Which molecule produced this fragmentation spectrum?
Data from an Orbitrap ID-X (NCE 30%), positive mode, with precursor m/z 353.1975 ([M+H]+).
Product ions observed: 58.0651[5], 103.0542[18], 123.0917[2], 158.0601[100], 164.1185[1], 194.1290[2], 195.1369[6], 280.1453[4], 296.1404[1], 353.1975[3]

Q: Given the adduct [M+H]+, what is the neutral mass? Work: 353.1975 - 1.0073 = 352.1902 Da.
Formula: C20H24N4O2, +0.8 ppm, RDBE 11 (one of 21 candidates at 5 ppm).
Fragment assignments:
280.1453 C17H18N3O+, loss of C3H7NO
158.0601 C10H8NO+, loss of C10H17N3O
58.0651 C3H8N+, loss of C17H17N3O2
Substructure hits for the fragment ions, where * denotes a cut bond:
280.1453 *CC(*)c1c(C)nn(Cc2ncc(-c3ccccc3)o2)c1C
158.0601 *Cc1ncc(-c2ccccc2)o1
58.0651 *CCN(*)C
Identified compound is 3-{3,5-dimethyl-1-[(5-phenyl-1,3-oxazol-2-yl)methyl]-1H-pyrazol-4-yl}-4-methylmorpholine; C20H24N4O2; Cc1nn(Cc2ncc(-c3ccccc3)o2)c(C)c1C1COCCN1C
